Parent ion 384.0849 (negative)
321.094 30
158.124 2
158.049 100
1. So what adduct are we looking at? [M-H]-
2. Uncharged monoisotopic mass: 385.0919
3. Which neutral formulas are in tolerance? C19H19N3O2S2 (+0.8 ppm), C14H20ClN7S2 (+3.0 ppm), C12H22ClFN5O2PS (+4.5 ppm); 153 CHNOPSFCl formulas within 10 ppm
4. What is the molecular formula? C19H19N3O2S2
5. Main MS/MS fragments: 321.094 C18H15N3OS-
6. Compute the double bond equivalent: 12
7. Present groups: amide; benzene ring
8. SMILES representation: Cc1ccc(-c2nnc(NC(=O)c3cccc(CS(C)=O)c3)s2)c(C)c1
9. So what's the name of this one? N-[5-(2,4-dimethylphenyl)-1,3,4-thiadiazol-2-yl]-3-(methanesulfinylmethyl)benzamide
10. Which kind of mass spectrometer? Bruker timsTOF Pro 2
11. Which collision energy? 40 eV
12. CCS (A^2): 204.6
